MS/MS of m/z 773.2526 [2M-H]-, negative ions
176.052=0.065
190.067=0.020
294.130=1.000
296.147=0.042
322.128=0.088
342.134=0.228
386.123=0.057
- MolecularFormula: C21H22FNO3S
- Identify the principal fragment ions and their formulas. 386.123 C21H21FNO3S-; 342.134 C20H21FNOS-; 294.130 C19H17FNO-; 176.052 C10H7FNO-
- What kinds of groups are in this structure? carboxylic acid; amide; thioether; benzene ring; piperidine; aryl fluoride
- Output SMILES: C(SC)c1cc(C(=O)N2CCC(C(=O)O)(c3ccccc3)CC2)ccc1F
- Instrument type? Bruker timsTOF Pro 2
- CE: 40 eV
- Collision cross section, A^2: 279.0
